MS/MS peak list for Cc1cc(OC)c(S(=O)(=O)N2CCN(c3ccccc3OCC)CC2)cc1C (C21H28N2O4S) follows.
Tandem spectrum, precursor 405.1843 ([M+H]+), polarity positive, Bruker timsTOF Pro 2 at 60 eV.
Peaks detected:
120.0812 (3) <C8H10N+>; 122.0607 (4) <C7H8NO+>; 134.0606 (70) <C8H8NO+>; 136.0754 (8) <C8H10NO+>; 148.0764 (3) <C9H10NO+>; 149.0841 (37) <C9H11NO+>; 164.1078 (100) <C10H14NO+>
